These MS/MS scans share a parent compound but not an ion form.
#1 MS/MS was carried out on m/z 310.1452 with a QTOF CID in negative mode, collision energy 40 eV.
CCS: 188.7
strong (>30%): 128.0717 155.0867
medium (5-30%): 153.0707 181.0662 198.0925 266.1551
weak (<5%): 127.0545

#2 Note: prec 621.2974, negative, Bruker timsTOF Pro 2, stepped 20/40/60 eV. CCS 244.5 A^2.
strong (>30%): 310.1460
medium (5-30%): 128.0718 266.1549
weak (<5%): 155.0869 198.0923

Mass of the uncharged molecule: 311.1525 from 310.1452 as [M-H]-; 311.1523 from 621.2974 as [2M-H]-.
{"formula": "C19H21NO3", "fragments": "from the [2M-H]- precursor, 310.1460 C19H20NO3-; 266.1549 C18H20NO-; 128.0718 C6H10NO2-", "name": "1-[3-(naphthalen-2-yl)propanoyl]piperidine-3-carboxylic acid", "smiles": "c1cc(CCC(=O)N2CCCC(C(=O)O)C2)cc2ccccc12"}
